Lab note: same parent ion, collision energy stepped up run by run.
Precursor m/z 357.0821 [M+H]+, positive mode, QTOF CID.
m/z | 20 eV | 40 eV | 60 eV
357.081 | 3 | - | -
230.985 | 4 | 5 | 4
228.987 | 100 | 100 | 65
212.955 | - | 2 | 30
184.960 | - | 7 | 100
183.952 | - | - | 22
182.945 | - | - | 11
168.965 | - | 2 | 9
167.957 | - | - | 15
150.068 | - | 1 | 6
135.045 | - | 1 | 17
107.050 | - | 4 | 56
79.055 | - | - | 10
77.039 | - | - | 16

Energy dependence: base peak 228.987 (C9H10BrO2+) at low CE -> 184.960 (C7H6BrO+) at high CE.
1. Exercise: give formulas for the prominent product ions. 228.987 C9H10BrO2+, 212.955 C8H6BrO2+, 184.960 C7H6BrO+, 183.952 C7H5BrO+, 182.945 C7H4BrO+, 167.957 C7H5Br+, 135.045 C8H7O2+, 107.050 C7H7O+
2. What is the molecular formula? C15H21BrN2O3
3. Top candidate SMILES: C(NC1CCCCNC1=O)c1cc(OC)c(OC)cc1Br
